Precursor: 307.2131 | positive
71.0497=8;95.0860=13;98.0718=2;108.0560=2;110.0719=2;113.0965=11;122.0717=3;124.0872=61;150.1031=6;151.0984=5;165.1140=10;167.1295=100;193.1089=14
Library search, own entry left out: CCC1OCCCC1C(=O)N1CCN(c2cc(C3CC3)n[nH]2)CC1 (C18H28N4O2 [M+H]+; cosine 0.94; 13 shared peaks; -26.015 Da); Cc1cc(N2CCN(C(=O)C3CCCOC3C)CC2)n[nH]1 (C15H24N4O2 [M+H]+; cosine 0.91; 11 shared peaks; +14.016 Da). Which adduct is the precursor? [M+H]+. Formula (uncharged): C16H26N4O2. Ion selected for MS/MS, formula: C16H27N4O2+. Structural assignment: CCC1OCCCC1C(=O)N1CCN(c2cc(C)[nH]n2)CC1. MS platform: Bruker timsTOF Pro 2. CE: 40 eV. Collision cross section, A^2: 174.8.
